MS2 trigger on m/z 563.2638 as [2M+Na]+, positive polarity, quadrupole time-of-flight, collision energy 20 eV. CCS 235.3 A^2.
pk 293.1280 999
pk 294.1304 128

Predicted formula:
C16H18N2O2
